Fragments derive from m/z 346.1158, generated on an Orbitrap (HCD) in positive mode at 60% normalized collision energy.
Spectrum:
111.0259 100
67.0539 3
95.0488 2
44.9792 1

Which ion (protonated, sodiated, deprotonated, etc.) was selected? [M+H]+
Molecular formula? C16H19N5S2
Rings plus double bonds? 10
Write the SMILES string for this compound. c1cc(C)c(CNCCCSc2nnnn2-c2ccccc2)s1
